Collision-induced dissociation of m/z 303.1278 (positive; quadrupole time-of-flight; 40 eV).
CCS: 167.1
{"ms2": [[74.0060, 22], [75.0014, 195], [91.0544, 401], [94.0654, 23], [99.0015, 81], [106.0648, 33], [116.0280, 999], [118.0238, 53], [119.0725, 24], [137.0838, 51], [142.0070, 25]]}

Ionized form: [M+H]+. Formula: C15H18N4OS. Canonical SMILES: c1(CC(NC(=O)Nc2nnc(C)s2)C2CC2)ccccc1. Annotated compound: 1-(1-cyclopropyl-2-phenylethyl)-3-(5-methyl-1,3,4-thiadiazol-2-yl)urea.
